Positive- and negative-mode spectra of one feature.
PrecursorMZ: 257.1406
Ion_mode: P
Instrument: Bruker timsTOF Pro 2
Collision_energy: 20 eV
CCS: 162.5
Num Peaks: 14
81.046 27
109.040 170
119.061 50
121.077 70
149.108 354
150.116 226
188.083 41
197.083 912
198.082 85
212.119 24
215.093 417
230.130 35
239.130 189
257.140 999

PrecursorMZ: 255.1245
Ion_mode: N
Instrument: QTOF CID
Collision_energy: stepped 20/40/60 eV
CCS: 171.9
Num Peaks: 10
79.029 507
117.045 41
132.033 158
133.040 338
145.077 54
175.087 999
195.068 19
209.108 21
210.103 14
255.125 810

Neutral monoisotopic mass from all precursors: 256.1333 from 257.1406 as [M+H]+, 256.1318 from 255.1245 as [M-H]-.
1. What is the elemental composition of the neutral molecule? C14H16N4O
2. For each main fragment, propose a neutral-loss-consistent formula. from the [M-H]- precursor, 175.087 C10H11N2O-; 145.077 C9H9N2-; 133.040 C7H5N2O-; 132.033 C7H4N2O-; 79.029 C4H3N2-
3. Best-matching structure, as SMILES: CCCNc1ccccc1NC(=O)c1ccnnc1
